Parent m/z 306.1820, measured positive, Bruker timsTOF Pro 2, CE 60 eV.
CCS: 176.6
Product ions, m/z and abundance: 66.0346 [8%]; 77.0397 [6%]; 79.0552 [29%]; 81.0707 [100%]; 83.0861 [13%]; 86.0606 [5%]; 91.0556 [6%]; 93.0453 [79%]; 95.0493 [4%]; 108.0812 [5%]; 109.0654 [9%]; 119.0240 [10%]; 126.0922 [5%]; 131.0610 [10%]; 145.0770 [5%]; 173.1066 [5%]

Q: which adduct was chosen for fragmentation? [M+H]+. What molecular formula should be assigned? C16H23N3O3. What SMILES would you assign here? CC(C)NC(=O)C1CCCC(Nc2cccc(C(=O)O)n2)C1.
